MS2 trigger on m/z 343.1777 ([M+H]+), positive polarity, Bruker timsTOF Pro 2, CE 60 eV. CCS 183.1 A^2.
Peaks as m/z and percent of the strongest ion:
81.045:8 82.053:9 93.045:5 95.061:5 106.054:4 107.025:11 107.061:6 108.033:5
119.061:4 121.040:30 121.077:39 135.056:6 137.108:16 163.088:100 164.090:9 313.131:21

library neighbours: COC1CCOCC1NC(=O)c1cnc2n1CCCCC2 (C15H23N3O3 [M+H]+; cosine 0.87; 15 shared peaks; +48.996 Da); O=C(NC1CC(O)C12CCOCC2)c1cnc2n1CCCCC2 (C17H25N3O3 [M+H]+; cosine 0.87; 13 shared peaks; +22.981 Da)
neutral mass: 342.1692
candidate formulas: C18H22N4O3 (+3.6 ppm), C16H24F2N4S (+4.2 ppm), C18H25ClF2N2 (+8.7 ppm); 46 CHNOPSFCl formulas within 10 ppm
formula: C18H22N4O3
groups: amide, methoxy, benzene ring, imidazole
smiles: COc1cc(NC(=O)c2cnc3n2CCCCC3)ccc1NC(C)=O
